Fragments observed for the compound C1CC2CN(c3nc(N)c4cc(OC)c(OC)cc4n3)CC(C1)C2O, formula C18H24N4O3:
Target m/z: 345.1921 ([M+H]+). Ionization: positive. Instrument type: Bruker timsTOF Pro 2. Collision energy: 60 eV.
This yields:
189.0782 [14] C9H9N4O+ / 204.0770 [12] C10H10N3O2+ / 205.0738 [17] C9H9N4O2+ / 217.0732 [61] C10H9N4O2+ / 233.1041 [16] C11H13N4O2+ / 301.1670 [19] C16H21N4O2+ / 327.1464 [13] / 329.1609 [100] C17H21N4O3+
Ion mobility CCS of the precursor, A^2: 188.3
